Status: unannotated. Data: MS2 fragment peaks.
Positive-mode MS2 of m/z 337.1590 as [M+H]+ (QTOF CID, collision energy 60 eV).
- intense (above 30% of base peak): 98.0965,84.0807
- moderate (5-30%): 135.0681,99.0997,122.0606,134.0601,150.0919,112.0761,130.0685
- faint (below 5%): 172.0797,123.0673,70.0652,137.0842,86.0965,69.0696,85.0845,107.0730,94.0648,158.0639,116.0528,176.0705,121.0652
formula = C17H24N2O3S
smiles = COc1ccc(C)cc1NC(=O)CSCC(=O)N1CCCCC1
name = N-(2-methoxy-5-methylphenyl)-2-{[2-oxo-2-(piperidin-1-yl)ethyl]sulfanyl}acetamide
